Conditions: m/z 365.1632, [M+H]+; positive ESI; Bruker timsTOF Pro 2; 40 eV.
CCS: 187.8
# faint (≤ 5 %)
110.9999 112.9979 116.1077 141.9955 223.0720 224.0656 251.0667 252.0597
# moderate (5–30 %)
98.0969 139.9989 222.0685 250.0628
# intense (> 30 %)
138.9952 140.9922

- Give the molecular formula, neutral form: C19H25ClN2O3
- Substructures: amide, alcohol, benzene ring, piperidine, aryl chloride
- Molecular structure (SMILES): CC1(O)CCCN(C(=O)C2CCCN(C(=O)c3ccc(Cl)cc3)C2)C1
